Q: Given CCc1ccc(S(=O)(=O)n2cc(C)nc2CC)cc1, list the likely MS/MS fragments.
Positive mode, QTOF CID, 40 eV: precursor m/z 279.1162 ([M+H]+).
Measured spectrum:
strong, 30-100%: 109.077,105.071,103.055,79.055,77.040 | medium, 5-30%: 133.077,95.061 | weak, 0-5%: 153.038,123.081,111.092
